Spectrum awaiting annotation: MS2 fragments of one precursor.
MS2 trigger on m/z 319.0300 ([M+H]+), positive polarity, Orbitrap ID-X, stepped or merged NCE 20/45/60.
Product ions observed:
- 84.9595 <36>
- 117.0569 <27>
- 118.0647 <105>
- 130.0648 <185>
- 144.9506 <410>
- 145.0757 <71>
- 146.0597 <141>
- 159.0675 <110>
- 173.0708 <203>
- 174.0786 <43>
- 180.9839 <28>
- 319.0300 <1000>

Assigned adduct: [M+H]+. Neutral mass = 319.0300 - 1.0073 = 318.0227 Da.
The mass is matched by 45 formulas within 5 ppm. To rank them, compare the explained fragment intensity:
C14H11N2O3PS -0.2 ppm, 97%
C15H11ClN2O2S -0.8 ppm, 97%
C11H12FN2O4PS -3.8 ppm, 97%
C8H8ClFN8OS +4.1 ppm, 97%
C14H11N2O3PS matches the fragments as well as C15H11ClN2O2S; still, the formula is C15H11ClN2O2S (-0.8 ppm, RDBE 11).
Annotated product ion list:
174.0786 C10H10N2O+, loss of C5H2ClOS
173.0708 C10H9N2O+, loss of C5H3ClOS
146.0597 C9H8NO+, loss of C6H4ClNOS
145.0757 C9H9N2+, loss of C6H3ClO2S
144.9506 C5H2ClOS+, loss of C10H10N2O
130.0648 C9H8N+, loss of C6H4ClNO2S
118.0647 C8H8N+, loss of C7H4ClNO2S
Our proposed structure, O=C(NCc1ccnc(-c2ccco2)c1)c1ccc(Cl)s1, matches the formula C15H11ClN2O2S.
